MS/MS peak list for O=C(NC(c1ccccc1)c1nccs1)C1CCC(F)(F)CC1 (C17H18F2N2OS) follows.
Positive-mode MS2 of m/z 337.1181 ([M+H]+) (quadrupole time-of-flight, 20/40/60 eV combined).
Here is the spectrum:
337.1185;53 [C17H19F2N2OS+] 174.0377;999 [C10H8NS+] 173.0296;230 [C10H7NS+] 130.0655;55 [C9H8N+] 99.0610;24 [C6H8F+]
